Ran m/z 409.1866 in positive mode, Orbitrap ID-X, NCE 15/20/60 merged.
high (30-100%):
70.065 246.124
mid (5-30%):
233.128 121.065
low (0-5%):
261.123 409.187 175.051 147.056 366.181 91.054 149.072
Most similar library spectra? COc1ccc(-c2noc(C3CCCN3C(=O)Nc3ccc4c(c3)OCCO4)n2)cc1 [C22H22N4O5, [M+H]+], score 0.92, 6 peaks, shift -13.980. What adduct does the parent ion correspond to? [M+H]+. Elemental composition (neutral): C22H24N4O4. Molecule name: 2-[3-(4-METHOXYPHENYL)-1,2,4-OXADIAZOL-5-YL]-N-[(3-METHOXYPHENYL)METHYL]PYRROLIDINE-1-CARBOXAMIDE. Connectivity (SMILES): COc1ccc(-c2noc(C3CCCN3C(=O)NCc3cccc(OC)c3)n2)cc1.
